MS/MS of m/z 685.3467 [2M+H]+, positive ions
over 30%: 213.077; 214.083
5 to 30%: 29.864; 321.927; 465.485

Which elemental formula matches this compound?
C18H22N4O3
Structural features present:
ester; amide; methoxy; benzene ring
Propose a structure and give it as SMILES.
COC(=O)CC1Cc2ccccc2N1C(=O)c1ncn(C(C)(C)C)n1
Which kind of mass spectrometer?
Bruker timsTOF Pro 2
Collision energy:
60 eV
CCS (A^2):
258.5
